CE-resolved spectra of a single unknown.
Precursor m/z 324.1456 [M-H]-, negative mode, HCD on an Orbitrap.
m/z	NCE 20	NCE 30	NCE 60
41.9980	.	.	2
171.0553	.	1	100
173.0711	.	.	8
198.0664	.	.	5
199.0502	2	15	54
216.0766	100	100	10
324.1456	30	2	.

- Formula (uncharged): C17H19N5O2
- Compound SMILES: Cc1n[nH]c(C)c1CNC(=O)CCc1nc(=O)c2ccccc2[nH]1
